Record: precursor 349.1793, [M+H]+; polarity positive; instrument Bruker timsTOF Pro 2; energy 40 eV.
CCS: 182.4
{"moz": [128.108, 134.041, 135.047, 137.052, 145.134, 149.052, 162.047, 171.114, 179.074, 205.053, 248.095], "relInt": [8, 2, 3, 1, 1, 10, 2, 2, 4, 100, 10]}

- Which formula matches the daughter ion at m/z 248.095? C11H11FN5O+
- The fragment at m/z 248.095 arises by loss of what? C5H11NO
- Assigned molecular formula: C16H21FN6O2
- rdbe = 9
- Proposed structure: CC1CN(CCNC(=O)Nc2ccn(-c3ncccc3F)n2)CCO1
